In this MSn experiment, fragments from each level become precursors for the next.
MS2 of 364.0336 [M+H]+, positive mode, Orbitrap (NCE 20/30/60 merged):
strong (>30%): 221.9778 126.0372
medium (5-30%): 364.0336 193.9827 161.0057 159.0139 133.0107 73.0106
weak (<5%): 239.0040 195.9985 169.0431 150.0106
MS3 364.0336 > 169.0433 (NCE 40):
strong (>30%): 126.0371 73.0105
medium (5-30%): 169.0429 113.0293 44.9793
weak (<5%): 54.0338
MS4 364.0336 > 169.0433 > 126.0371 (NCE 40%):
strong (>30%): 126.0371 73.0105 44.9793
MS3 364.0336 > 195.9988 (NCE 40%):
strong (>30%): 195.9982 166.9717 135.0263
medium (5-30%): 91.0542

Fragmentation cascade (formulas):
C16H15ClN3OS2+ -(C9H6ClNS)-> C7H9N2OS+ -(CHNO)-> C6H8NS+
C16H15ClN3OS2+ -(C7H8N2OS)-> C9H7ClNS+
Q: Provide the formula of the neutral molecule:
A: C16H14ClN3OS2
Q: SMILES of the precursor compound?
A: Cc1csc(CCNC(=O)c2sc(Cl)nc2-c2ccccc2)n1
